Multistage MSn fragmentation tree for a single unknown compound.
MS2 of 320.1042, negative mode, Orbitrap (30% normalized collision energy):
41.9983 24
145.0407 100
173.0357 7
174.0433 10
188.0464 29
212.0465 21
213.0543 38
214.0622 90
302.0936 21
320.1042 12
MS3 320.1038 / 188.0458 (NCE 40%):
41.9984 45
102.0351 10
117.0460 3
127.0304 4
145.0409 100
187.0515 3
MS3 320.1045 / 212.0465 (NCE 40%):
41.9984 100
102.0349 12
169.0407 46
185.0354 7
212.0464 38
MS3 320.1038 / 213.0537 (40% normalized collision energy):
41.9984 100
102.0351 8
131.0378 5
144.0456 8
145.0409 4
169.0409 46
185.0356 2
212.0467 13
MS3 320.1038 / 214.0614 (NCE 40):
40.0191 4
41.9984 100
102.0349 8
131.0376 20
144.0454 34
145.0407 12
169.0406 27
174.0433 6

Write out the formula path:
C18H14N3O3-, minus C9H8O gives C9H6N3O2-
C18H14N3O3-, minus C7H8O gives C11H6N3O2-
C18H14N3O3-, minus C7H7O gives C11H7N3O2-
C18H14N3O3-, minus C7H6O gives C11H8N3O2-
Adduct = [M-H]-
Formula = C18H15N3O3
Smiles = O=C(NC1COc2ccccc2C1)c1n[nH]c(=O)c2ccccc12
